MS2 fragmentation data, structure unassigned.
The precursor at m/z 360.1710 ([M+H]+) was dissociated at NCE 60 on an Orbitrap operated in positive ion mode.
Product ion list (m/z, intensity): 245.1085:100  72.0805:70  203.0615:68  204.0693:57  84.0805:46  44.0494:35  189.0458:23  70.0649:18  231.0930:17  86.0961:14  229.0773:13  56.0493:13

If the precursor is [M+H]+, then M = 360.1710 - 1.0073 = 359.1637 Da.
Of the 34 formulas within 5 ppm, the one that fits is C19H22FN3O3 (-2.2 ppm, RDBE 10).
So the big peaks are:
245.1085 C14H14FN2O+, loss of C5H9NO2
204.0693 C11H9FN2O+, loss of C8H14NO2
203.0615 C11H8FN2O+, loss of C8H15NO2
189.0458 C10H6FN2O+, loss of C9H17NO2
84.0805 C5H10N+, loss of C14H13FN2O3
72.0805 C4H10N+, loss of C15H13FN2O3
44.0494 C2H6N+, loss of C17H17FN2O3
The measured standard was Enrofloxacin (C19H22FN3O3), SMILES c12cc(F)c(N3CCN(CC)CC3)cc1n(C1CC1)cc(C(=O)O)c2=O.
Ontology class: Quinoline carboxylic acids
